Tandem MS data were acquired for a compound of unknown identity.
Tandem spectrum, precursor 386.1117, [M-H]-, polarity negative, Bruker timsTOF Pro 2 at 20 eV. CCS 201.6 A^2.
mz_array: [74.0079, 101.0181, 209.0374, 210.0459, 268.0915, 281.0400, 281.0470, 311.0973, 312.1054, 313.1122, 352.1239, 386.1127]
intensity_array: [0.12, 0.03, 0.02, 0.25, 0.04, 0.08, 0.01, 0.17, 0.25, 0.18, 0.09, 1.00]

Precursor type [M-H]-; M(neutral) = 386.1117 + 1.0073 = 387.1190 Da.
Of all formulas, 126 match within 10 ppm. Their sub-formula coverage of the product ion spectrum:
C19H27Cl2NOS -0.2 ppm, 93%
C18H21N5OS2 +0.6 ppm, 100%
C13H24F2N3O4PS -0.9 ppm, 94%
C14H26FNO6S2 +1.1 ppm, 93%
Fragment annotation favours C18H21N5OS2, with a +0.6 ppm error and RDBE of 11.
Product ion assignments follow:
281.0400 C10H11N5OS2-, loss of C8H9
268.0915 C15H14N3S-, loss of C3H6N2OS
Fragment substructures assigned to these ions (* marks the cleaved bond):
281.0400 *c1sc(NC(=O)N(C)Cc2nnc(C)s2)nc1C
These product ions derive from c1ccc(Cc2sc(NC(=O)N(C)Cc3nnc(C)s3)nc2C)cc1C, molecular formula C18H21N5OS2.
